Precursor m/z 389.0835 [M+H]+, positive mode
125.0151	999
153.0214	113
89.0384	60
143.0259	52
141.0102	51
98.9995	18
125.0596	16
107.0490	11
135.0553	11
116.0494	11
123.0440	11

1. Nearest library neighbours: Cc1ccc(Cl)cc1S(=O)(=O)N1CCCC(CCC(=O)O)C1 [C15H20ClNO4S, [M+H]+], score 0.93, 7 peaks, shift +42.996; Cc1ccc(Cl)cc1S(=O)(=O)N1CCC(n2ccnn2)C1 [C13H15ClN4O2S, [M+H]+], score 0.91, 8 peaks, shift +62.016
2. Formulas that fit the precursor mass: C18H17ClN4O2S (+0.4 ppm), C13H22FO8PS (+1.3 ppm), C9H17ClF4N4O6 (-2.7 ppm), C14H15F2N4O5P (+3.6 ppm); 107 CHNOPSFCl formulas within 5 ppm
3. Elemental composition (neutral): C18H17ClN4O2S
4. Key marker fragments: 125.0151 = chlorobenzyl
5. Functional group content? sulfonamide; benzene ring; aryl chloride
6. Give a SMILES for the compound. Cc1ccc(Cl)cc1S(=O)(=O)N1CC(n2cc(-c3ccccc3)nn2)C1
7. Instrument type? Orbitrap ID-X
8. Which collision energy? NCE 60
